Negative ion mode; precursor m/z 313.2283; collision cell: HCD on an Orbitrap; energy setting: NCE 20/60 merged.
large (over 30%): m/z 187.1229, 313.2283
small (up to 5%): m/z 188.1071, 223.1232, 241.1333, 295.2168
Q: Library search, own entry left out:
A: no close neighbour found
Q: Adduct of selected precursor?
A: [M-H]-
Q: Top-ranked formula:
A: C20H30N2O
Q: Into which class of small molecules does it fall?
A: Organonitrogen compounds / N-arylamides
Q: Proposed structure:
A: CCCC(CCC)C(=O)Nc1c2c(nc3c1CCC3)CCCC2
Q: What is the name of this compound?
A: N-{1H,2H,3H,5H,6H,7H,8H-CYCLOPENTA[B]QUINOLIN-9-YL}-2-PROPYLPENTANAMIDE
